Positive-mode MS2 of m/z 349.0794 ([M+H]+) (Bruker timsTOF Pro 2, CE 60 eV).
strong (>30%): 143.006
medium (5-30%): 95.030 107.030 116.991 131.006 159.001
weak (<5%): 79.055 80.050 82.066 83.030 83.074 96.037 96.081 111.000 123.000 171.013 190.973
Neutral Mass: 348.0711
Formula: C14H18ClFN2O3S
Precursor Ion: C14H19ClFN2O3S+
Fragments: 143.006 C7H5ClF+; 131.006 C6H5ClF+; 107.030 C7H4F+
Groups: amide, sulfonamide, benzene ring, piperidine, aryl fluoride, aryl chloride
Smiles: c1(C)cc(S(=O)(=O)N2CCCC(CC(N)=O)C2)c(Cl)cc1F
